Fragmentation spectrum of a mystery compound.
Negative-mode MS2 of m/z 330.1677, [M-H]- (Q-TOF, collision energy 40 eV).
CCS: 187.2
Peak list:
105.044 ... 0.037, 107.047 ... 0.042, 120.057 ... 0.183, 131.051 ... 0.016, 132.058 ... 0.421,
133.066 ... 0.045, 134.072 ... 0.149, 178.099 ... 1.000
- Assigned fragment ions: 178.099 C9H12N3O-, 134.072 C7H8N3-, 132.058 C7H6N3-, 120.057 C6H6N3-, 107.047 C5H5N3-, 105.044 C6H5N2-
- If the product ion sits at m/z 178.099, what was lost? C6H8N4O
- Chemical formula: C15H21N7O2
- In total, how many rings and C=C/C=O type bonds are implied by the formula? 9
- Output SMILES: C(C)n1cnnc1CNC(=O)Nc1ccc(N2CCOCC2)nc1
